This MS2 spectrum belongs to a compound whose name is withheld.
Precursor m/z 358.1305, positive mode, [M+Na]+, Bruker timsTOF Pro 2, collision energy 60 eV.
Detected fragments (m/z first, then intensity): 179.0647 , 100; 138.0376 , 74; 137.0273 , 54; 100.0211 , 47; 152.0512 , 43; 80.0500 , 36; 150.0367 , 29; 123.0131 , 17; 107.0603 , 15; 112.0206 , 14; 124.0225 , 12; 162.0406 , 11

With [M+Na]+ as the ion type, we get M = 358.1305 - 22.9892 = 335.1413.
Accurate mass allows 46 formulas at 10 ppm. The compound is C15H21N5O2S (-0.9 ppm, 8 rings plus double bonds).
Fragment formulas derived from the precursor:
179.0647 C9H11N2S+, loss of C6H10N3NaO2
150.0367 C8H8NS+, loss of C7H13N4NaO2
138.0376 C7H8NS+, loss of C8H13N4NaO2
123.0131 C6H5NS+, loss of C9H16N4NaO2
107.0603 C6H7N2+, loss of C9H14N3NaO2S
100.0211 C4H6NS+, loss of C11H15N4NaO2
80.0500 C5H6N+, loss of C10H15N4NaO2S
Fragments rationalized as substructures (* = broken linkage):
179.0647 *CN1CCC(*)(c2nc(C)cs2)C1
100.0211 *c1nc(C)cs1
Correct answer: CCc1nc(CN2CCC(NC(C)=O)(c3nc(C)cs3)C2)no1 with formula C15H21N5O2S
